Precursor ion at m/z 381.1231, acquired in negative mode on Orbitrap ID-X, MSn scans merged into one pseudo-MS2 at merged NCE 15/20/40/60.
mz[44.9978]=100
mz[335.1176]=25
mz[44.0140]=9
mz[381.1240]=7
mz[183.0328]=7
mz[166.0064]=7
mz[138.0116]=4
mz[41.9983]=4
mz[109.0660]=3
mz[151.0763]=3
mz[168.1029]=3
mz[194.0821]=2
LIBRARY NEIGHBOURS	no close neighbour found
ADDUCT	[M+HCOO]-
FORMULA	C17H21ClN2O3
NEUTRAL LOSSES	CH2O2 (formic acid from the adduct) to 335.1176
GROUPS	alcohol; urea; benzene ring; furan; aryl chloride
SMILES	Cc1cc(C(O)CCNC(=O)NCc2ccc(Cl)cc2)c(C)o1
